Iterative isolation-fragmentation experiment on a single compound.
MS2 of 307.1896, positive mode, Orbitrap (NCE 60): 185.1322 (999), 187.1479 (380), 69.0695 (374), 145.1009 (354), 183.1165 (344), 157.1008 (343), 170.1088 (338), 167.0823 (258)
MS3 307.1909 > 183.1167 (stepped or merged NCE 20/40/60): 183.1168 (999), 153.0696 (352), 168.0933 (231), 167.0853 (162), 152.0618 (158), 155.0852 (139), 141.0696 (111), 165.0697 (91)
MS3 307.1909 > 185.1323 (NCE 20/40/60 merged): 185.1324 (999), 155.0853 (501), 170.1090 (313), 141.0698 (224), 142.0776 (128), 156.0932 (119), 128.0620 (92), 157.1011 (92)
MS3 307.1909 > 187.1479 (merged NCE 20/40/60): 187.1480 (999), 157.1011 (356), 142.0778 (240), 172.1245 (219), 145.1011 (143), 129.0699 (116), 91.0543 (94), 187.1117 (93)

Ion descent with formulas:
C18H27O4+ -(C4H12O4)-> C14H15+
C18H27O4+ -(C4H10O4)-> C14H17+
C18H27O4+ -(C4H8O4)-> C14H19+
In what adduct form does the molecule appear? [M+H]+. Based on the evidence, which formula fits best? C18H26O4. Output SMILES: COC(=O)CCC1(C)C(C)=CC(=O)C23COCC2CCCC13.
